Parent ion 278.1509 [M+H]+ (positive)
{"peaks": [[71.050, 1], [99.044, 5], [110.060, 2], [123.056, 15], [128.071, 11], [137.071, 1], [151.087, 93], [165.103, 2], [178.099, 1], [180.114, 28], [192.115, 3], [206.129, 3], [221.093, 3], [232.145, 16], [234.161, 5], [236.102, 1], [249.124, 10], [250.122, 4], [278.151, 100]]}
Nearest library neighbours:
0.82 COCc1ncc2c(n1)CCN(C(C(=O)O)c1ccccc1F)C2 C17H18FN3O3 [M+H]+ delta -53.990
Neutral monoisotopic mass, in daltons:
277.1426
Determine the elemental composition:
C14H19N3O3
In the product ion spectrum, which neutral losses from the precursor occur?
CH2O2 (formic acid (or H2O + CO)) to 232.145
Candidate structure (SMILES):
CCOc1ncnc2c1CN(C(C(=O)O)C1CC1)CC2
Instrument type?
Bruker timsTOF Pro 2
CE:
20 eV
CCS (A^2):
164.8
